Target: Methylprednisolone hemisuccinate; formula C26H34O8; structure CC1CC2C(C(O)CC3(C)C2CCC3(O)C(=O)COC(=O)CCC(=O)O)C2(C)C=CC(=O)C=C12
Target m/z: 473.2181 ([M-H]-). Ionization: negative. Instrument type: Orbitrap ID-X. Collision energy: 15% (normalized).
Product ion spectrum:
<m_z>341.1745 343.1898 373.2007 473.2166</m_z>
<height>2 100 8 3</height>
<annotation>"C21H25O4-" "C21H27O4-" "C22H29O5-" "C26H33O8-"</annotation>
